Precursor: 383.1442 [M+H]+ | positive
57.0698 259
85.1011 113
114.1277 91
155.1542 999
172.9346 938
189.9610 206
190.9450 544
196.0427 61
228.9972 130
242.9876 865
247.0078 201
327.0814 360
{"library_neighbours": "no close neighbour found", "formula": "C17H27BrN4O", "precursor_ion": "C17H28BrN4O+", "fragments": "327.0814 C13H20BrN4O+; 242.9876 C7H8BrN4O+; 228.9972 C8H10BrN2O+; 172.9346 C4H2BrN2O+; 155.1542 C9H19N2+; 114.1277 C7H16N+; 85.1011 C6H13+; 57.0698 C4H9+", "diagnostic_ions": "57.0698 = butyl cation", "smiles": "c1(C(=O)N(CCC#N)CC(CC)CC)nn(C(C)(C)C)cc1Br", "instrument": "Orbitrap ID-X", "collision_energy": "30% (normalized)"}
